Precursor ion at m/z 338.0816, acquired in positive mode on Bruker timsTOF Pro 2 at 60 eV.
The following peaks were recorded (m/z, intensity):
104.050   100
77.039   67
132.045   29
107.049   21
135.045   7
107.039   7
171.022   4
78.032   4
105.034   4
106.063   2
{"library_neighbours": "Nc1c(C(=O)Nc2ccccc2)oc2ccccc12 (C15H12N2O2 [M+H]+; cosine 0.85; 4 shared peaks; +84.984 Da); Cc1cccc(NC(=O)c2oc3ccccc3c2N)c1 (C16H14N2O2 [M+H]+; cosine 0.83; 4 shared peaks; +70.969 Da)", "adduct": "[M+H]+", "candidate_formulas": "C9H10F3N7O4 (-0.9 ppm), C9H18F2NO8P (+1.5 ppm), C14H15N3O5S (+3.2 ppm), C20H8FN5 (-6.1 ppm), C11H16F5NO3S (-8.3 ppm); 92 CHNOPSFCl formulas within 10 ppm", "formula": "C14H15N3O5S", "precursor_ion": "C14H16N3O5S+", "fragments": "132.045 C8H6NO+; 104.050 C7H6N+; 77.039 C6H5+", "diagnostic_ions": "105.034 = benzoyl; 77.039 = phenyl", "smiles": "Cn1cc(S(=O)(=O)NCc2ccc(C(=O)O)cc2)cc1C(N)=O"}
